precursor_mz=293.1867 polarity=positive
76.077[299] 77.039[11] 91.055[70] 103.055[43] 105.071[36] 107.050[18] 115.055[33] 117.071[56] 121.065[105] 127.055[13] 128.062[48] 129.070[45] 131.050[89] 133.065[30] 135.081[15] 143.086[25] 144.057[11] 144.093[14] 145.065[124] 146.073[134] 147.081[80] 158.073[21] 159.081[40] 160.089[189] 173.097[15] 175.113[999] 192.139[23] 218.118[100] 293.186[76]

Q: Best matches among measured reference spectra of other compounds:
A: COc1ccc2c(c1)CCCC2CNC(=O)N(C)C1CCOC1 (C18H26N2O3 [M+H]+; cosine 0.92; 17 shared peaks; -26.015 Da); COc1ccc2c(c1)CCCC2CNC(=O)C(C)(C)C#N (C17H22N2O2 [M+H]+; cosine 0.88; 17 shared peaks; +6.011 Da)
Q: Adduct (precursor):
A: [M+H]+
Q: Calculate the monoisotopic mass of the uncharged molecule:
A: 292.1787
Q: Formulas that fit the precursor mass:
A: C16H24N2O3 (+2.5 ppm), C14H29O4P (-3.2 ppm), C16H24F4 (-6.8 ppm), C16H27ClF2 (+8.5 ppm); 14 CHNOPSFCl formulas within 10 ppm
Q: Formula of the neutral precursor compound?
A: C16H24N2O3
Q: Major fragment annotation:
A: 218.118 C13H16NO2+, 175.113 C12H15O+, 160.089 C11H12O+, 146.073 C10H10O+, 145.065 C10H9O+, 131.050 C9H7O+, 121.065 C8H9O+, 76.077 C3H10NO+
Q: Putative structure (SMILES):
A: COc1ccc2c(c1)CCCC2CNC(=O)NC(C)CO
Q: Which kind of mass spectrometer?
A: Bruker timsTOF Pro 2
Q: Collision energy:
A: 20/40/60 eV combined
Q: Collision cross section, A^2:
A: 163.5
